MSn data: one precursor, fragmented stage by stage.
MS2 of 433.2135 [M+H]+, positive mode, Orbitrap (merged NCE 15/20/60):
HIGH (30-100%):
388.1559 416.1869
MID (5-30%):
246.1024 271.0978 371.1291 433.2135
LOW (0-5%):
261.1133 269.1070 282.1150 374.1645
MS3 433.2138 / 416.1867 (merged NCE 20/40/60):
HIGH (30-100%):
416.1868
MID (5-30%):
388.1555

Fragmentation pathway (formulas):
C27H25N6+, minus H3N gives C27H22N5+
- Chemical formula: C27H24N6
- SMILES: Nc1ncccc1-c1nc2ccc(-c3ccccc3)nc2n1-c1ccc(C2(N)CCC2)cc1
- Record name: miransertib
